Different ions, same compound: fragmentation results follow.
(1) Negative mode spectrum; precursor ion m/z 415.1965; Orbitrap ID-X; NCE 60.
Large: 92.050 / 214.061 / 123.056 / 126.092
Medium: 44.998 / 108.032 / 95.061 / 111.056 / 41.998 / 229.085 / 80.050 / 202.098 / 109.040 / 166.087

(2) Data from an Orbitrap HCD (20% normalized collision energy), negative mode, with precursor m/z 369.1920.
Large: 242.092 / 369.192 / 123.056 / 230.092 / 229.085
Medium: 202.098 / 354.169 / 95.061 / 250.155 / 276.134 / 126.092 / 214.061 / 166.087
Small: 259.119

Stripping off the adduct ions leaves 370.1983 from 415.1965 as [M+HCOO]-, 370.1993 from 369.1920 as [M-H]-.
formula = C20H26N4O3
fragments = from the [M-H]- precursor, 242.092 C13H12N3O2-, 230.092 C12H12N3O2-, 229.085 C12H11N3O2-, 202.098 C11H12N3O-, 123.056 C6H7N2O-
smiles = Cc1c(NC(=O)CNC(=O)C2CCCCC2)c(=O)n(-c2ccccc2)n1C
